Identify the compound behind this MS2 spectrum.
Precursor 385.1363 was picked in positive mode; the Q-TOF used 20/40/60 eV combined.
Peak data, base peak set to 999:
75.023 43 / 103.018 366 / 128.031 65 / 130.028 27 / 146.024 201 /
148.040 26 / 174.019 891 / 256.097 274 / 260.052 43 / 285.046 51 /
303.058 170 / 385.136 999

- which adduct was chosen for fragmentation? [M+H]+
- Calculate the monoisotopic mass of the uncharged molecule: 384.1285
- Annotated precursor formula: C21H19F2N2O3+
- Formula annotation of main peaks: 303.058 C15H9F2N2O3+, 256.097 C15H14NO3+, 174.019 C9H4NO3+, 128.031 C6H4F2N+, 103.018 C7H3O+
- State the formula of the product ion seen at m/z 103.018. C7H3O+
- For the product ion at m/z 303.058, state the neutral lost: C6H10
- Neutral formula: C21H18F2N2O3
- From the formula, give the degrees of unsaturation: 13
- Can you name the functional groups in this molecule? amide, imide, benzene ring, aryl fluoride
- Suggested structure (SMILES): O=C(Nc1ccc(F)cc1F)c1ccc2c(c1)C(=O)N(C1CCCCC1)C2=O
- Name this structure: 2-cyclohexyl-N-(2,4-difluorophenyl)-1,3-dioxo-2,3-dihydro-1H-isoindole-5-carboxamide
